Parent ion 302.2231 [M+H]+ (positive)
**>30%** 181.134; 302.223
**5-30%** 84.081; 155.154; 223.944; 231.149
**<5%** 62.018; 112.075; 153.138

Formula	C18H27N3O
Neutral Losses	C4H9N (pyrrolidine) to 231.149
Rdbe	7
Smiles	Cc1ccc(C)c(NC(=O)N2CCCC(N3CCCC3)C2)c1
Instrument	Orbitrap ID-X
Collision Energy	NCE 20%
